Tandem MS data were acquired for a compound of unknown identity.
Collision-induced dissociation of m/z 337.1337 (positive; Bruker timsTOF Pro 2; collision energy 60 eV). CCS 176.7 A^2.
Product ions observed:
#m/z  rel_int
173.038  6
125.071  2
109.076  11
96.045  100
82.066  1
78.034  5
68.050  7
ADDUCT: [M+H]+
FORMULA: C15H20N4O3S
SMILES: Cc1nn(C)c(C)c1S(=O)(=O)N1CCC(Oc2cccnc2)C1
